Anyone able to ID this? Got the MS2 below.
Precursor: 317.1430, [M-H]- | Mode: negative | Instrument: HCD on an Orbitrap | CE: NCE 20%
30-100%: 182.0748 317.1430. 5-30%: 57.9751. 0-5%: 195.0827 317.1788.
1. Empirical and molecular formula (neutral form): C16H22N4OS
2. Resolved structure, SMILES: c1(CNc2cccc(OC)c2)n[nH]c(=S)n1C1CCCCC1
